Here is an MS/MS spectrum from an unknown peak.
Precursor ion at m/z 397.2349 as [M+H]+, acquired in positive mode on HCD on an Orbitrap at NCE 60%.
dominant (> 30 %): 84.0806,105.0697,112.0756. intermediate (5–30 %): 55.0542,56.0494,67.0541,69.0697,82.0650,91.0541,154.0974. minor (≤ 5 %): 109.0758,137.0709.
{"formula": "C21H28N6O2", "smiles": "O=C(NC1CCN(C(=O)CCc2ccccc2)CC1)C1CCc2nnnn2CC1"}
